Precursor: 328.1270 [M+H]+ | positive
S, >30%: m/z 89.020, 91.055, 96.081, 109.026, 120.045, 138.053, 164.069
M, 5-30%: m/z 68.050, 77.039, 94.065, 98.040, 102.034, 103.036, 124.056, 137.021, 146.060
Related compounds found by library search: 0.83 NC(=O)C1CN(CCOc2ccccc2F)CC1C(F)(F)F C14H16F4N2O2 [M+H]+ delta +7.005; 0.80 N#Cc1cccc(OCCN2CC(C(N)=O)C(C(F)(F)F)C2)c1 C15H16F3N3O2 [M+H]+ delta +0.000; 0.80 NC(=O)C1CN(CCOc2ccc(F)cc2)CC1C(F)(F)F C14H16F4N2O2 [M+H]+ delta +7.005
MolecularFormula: C15H16F3N3O2
Parent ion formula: C15H17F3N3O2+
Can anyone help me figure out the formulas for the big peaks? 164.069 C7H9F3N+, 146.060 C9H8NO+, 138.053 C5H7F3N+, 137.021 C5H4F3O+, 109.026 C4H4F3+, 102.034 C7H4N+, 89.020 C4H3F2+, 68.050 C4H6N+
Tentative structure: N#Cc1ccccc1OCCN1CC(C(N)=O)C(C(F)(F)F)C1
Instrument: Bruker timsTOF Pro 2
Collision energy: 60 eV
CCS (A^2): 166.9
